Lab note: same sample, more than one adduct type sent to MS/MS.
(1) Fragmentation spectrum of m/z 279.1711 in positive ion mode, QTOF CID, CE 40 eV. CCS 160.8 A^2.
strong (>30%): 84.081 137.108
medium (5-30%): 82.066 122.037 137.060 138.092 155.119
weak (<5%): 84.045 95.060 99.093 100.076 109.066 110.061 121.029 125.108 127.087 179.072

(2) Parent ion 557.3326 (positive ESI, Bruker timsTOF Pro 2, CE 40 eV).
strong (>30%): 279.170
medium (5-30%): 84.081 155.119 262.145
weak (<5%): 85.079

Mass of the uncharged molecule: 278.1638 from 279.1711 as [M+H]+; 278.1627 from 557.3326 as [2M+H]+.
{"formula": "C15H22N2O3", "fragments": "from the [2M+H]+ precursor, 279.170 C15H23N2O3+; 262.145 C15H20NO3+; 155.119 C8H15N2O+; 84.081 C5H10N+", "smiles": "COc1ccccc1OCCC(=O)N1CCCC(N)C1"}
